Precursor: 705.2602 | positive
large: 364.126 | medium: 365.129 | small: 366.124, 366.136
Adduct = [2M+Na]+
Formula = C16H18F3N3O2
Instrument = Bruker timsTOF Pro 2
Collision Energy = 20 eV
Ccs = 250.6
